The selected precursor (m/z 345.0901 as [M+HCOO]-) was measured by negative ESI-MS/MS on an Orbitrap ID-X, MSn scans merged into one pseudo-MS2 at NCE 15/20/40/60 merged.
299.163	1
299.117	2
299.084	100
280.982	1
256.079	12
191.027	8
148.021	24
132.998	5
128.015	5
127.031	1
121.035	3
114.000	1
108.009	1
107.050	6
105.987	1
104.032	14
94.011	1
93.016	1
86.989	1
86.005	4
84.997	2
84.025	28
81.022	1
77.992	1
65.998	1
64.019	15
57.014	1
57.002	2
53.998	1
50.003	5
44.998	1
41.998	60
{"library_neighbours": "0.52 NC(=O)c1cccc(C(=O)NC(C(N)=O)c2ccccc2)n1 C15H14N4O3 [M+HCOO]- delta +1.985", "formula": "C13H14F2N2O4", "fragments": "299.084 C13H13F2N2O4-; 148.021 C5H4F2NO2-; 104.032 C4H4F2N-; 84.025 C4H3FN-; 41.998 CNO-", "neutral_losses": "CH2O2 (formic acid from the adduct) to 299.084", "diagnostic_ions": "41.998 = cyanate", "groups": "amide, alcohol, carbamate, benzene ring", "smiles": "NC(=O)C(F)(F)C1(O)CN(C(=O)OCc2ccccc2)C1"}
